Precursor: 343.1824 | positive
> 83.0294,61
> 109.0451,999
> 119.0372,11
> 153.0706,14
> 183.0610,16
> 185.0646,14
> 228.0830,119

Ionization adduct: [M+H]+
Formula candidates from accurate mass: C13H23FN8S (+0.2 ppm), C20H23FN2O2 (+2.2 ppm), C15H21F3N6 (-8.3 ppm), C14H28ClFN2O4 (+8.7 ppm), C18H31O2PS (-9.1 ppm); 46 CHNOPSFCl formulas within 10 ppm
Best-fit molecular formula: C20H23FN2O2
Major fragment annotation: 228.0830 C14H11FNO+, 109.0451 C7H6F+
Key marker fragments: 109.0451 = fluorobenzyl
Compute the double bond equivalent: 10
Which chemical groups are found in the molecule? amide; alcohol; aniline nitrogen; benzene ring; piperidine; aryl fluoride
Translate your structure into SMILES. O=C(c1ccc(NCc2cccc(F)c2)cc1)N1CCC(CO)CC1
Which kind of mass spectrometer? Bruker timsTOF Pro 2
CE: 60 eV
CCS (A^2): 191.0
